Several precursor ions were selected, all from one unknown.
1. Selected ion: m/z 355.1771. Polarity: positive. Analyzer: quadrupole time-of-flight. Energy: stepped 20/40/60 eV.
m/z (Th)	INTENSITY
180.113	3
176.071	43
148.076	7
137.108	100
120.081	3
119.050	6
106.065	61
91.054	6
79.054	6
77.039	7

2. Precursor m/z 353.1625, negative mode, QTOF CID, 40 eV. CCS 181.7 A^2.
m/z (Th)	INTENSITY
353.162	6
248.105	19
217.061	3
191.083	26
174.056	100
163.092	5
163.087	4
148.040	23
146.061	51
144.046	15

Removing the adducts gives 354.1698 from 355.1771 as [M+H]+, 354.1698 from 353.1625 as [M-H]-.
Question: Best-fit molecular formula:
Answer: C19H22N4O3
Question: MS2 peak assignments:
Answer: from the [M-H]- precursor, 248.105 C12H14N3O3-, 191.083 C10H11N2O2-, 174.056 C10H8NO2-, 148.040 C8H6NO2-, 146.061 C9H8NO-
Question: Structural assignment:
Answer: Cc1ccc(CN(C)C(=O)NC(C)c2ccc3c(c2)NC(=O)CO3)nc1
Question: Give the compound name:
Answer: 3-methyl-3-[(5-methylpyridin-2-yl)methyl]-1-[1-(3-oxo-3,4-dihydro-2H-1,4-benzoxazin-6-yl)ethyl]urea
